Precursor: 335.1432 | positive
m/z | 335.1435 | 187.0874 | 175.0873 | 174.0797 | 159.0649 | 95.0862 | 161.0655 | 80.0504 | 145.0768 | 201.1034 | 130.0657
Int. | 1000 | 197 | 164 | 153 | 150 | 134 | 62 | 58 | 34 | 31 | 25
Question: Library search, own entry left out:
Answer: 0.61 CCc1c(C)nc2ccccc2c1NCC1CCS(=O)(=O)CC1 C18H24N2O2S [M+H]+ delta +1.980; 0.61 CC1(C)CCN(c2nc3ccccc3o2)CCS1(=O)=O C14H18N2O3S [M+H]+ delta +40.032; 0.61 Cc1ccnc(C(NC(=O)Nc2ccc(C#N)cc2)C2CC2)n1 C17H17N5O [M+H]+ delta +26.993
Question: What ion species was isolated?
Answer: [M+H]+
Question: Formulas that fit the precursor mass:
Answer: C17H22N2O3S (+2.4 ppm), C10H16F6N6 (+5.6 ppm), C14H20F2N2O5 (+5.7 ppm), C14H23F5OS (-9.1 ppm); 63 CHNOPSFCl formulas within 10 ppm
Question: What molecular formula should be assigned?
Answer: C17H22N2O3S
Question: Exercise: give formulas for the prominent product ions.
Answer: 201.1034 C12H13N2O+, 187.0874 C11H11N2O+, 175.0873 C10H11N2O+, 174.0797 C10H10N2O+, 161.0655 C7H13O2S+, 145.0768 C9H9N2+, 95.0862 C7H11+
Question: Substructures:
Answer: sulfone, aniline nitrogen, benzene ring
Question: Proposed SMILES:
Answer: CC(Nc1ccc2nc(C3CC3)oc2c1)C1CCS(=O)(=O)CC1
Question: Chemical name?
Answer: 4-{1-[(2-cyclopropyl-1,3-benzoxazol-6-yl)amino]ethyl}-1lambda6-thiane-1,1-dione
Question: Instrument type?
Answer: Bruker timsTOF Pro 2
Question: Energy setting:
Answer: 20/40/60 eV combined
Question: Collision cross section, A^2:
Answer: 189.3
